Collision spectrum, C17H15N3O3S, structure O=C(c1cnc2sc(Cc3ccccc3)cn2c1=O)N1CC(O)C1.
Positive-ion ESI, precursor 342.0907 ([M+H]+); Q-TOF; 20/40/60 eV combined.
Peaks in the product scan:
342.091 (19, C17H16N3O3S+), 271.037 (7), 269.038 (100, C14H9N2O2S+), 203.045 (3), 201.049 (51), 174.037 (2), 149.023 (3), 147.027 (51), 130.065 (5), 115.055 (2)
